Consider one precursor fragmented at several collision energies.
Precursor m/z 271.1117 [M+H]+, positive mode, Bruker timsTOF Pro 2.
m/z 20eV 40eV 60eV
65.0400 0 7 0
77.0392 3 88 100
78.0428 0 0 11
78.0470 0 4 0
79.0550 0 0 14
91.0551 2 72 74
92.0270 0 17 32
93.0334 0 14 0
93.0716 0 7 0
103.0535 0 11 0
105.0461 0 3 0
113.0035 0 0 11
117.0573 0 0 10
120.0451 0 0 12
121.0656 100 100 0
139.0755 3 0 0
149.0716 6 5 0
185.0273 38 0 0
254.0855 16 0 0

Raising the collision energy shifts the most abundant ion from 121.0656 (C8H9O+) to 77.0392 (C6H5+).
FRAGMENTS: 254.0855 C12H16NO3S+; 185.0273 C8H9O3S+; 121.0656 C8H9O+; 103.0535 C8H7+; 93.0334 C6H5O+; 92.0270 C6H4O+; 91.0551 C7H7+; 79.0550 C6H7+
FORMULA: C12H18N2O3S
SMILES: CCOc1cccc(S(=O)(=O)NC2CC(N)C2)c1
